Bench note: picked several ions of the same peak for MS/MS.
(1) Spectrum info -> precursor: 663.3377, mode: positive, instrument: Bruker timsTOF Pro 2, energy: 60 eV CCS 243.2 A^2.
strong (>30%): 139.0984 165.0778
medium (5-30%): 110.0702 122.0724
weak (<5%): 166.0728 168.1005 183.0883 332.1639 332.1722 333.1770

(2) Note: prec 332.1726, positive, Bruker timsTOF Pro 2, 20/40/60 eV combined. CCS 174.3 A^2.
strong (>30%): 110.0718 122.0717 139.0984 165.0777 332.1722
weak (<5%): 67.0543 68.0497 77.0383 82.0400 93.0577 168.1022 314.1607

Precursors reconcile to 331.1652 from 663.3377 as [2M+H]+; 331.1653 from 332.1726 as [M+H]+.
Molecular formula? C16H21N5O3. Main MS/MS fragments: from the [M+H]+ precursor, 165.0777 C7H9N4O+, 139.0984 C6H11N4+, 122.0717 C6H8N3+, 110.0718 C5H8N3+. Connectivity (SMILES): O=C(NCc1nnc2n1CCC2)NCC(O)COc1ccccc1.
